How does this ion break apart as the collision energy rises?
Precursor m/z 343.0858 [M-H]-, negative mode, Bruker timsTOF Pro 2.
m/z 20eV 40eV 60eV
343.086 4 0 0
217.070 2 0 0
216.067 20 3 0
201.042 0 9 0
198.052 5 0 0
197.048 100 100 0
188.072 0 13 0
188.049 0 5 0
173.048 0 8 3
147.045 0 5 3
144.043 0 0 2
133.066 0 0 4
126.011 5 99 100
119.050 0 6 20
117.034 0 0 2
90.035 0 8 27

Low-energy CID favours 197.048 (C9H10ClN2O-), whereas high-energy CID favours 126.011 (C6H5ClN-).
FORMULA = C18H17ClN2O3
SMILES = CN(CC(=O)Nc1ccccc1Cl)C(=O)C1COc2ccccc21
